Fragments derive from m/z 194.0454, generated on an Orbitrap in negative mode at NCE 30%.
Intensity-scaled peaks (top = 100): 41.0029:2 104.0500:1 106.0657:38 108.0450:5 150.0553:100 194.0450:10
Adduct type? [M-H]-. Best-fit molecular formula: C9H9NO4. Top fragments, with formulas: 150.0553 C8H8NO2-, 108.0450 C6H6NO-, 106.0657 C7H8N-. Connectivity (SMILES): O=C(O)c1c(O)cc(=O)n2c1CCC2.
